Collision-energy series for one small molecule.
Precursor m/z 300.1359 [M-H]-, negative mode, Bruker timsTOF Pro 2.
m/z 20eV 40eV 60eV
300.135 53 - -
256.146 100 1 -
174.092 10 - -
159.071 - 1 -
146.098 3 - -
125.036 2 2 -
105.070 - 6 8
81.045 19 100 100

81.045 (C4H5N2-) becomes the base peak at high energy, while 256.146 (C15H18N3O-) holds that role at low energy.
Give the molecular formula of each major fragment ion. 256.146 C15H18N3O-, 174.092 C11H12NO-, 81.045 C4H5N2-. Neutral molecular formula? C16H19N3O3. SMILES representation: Cc1cc(C)cc(C(C)NC(=O)c2c(C(=O)O)cnn2C)c1.
